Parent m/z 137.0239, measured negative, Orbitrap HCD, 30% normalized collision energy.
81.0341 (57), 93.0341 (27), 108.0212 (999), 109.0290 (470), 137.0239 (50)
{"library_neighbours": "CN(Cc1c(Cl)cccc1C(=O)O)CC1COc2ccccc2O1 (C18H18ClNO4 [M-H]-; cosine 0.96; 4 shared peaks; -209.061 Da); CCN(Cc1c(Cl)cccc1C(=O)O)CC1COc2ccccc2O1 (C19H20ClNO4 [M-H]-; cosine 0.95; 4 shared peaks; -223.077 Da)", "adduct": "[M-H]-", "formula": "C7H6O3", "fragments": "109.0290 C6H5O2-; 108.0212 C6H4O2-; 81.0341 C5H5O-", "rdbe": "5", "class": "Organic oxygen compounds > Organooxygen compounds > Carbonyl compounds", "smiles": "O=Cc1cc(O)ccc1O", "name": "2,5-Dihydroxybenzaldehyde", "reported_from": "Penicillium griseofulvum, Homo sapiens, Penicillium urticae and 1 more"}
